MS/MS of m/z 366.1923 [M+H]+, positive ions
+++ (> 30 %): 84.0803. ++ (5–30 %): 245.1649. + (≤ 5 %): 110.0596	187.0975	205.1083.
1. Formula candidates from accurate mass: C12H24F5N5O2 (0.0 ppm), C20H23N5O2 (-0.4 ppm), C19H27NO6 (+3.2 ppm), C17H24FN5O3 (-3.5 ppm); 20 CHNOPSFCl formulas within 5 ppm
2. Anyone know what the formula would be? C20H23N5O2
3. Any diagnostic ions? 84.0803 = tetrahydropyridinium (piperidine type)
4. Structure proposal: N#Cc1nccnc1OC1CCCN(C(=O)NCCCc2ccccc2)C1
5. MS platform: Orbitrap ID-X
6. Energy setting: NCE 30
